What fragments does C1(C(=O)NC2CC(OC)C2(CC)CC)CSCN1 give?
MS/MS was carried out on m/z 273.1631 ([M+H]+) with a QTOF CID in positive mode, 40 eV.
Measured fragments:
Big peaks: m/z 109.1013 88.0215
Mid-size peaks: m/z 126.1280 113.0973 107.0850 81.0698 79.0538 71.0493 67.0542 65.0395
Small peaks: m/z 99.0801 85.0644
CCS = 163.2
